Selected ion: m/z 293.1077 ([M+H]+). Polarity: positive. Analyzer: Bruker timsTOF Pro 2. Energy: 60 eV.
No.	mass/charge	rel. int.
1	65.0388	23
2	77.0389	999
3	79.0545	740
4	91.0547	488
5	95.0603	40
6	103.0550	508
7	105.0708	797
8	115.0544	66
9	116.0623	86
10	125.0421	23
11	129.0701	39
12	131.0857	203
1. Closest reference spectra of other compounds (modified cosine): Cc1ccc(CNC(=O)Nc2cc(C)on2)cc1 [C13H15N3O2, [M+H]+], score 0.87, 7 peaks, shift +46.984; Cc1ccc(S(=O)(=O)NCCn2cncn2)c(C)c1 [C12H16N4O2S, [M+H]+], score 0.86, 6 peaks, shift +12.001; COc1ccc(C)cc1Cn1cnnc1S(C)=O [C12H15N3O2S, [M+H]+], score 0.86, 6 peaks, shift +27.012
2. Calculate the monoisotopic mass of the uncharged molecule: 292.0994
3. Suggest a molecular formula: C13H16N4O2S
4. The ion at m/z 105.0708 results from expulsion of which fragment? C5H8N4O2S
5. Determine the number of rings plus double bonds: 8
6. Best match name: 1-cyclopropyl-5-[(3,4-dimethylbenzenesulfonyl)methyl]-1H-1,2,3,4-tetrazole
7. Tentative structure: Cc1ccc(S(=O)(=O)Cc2nnnn2C2CC2)cc1C
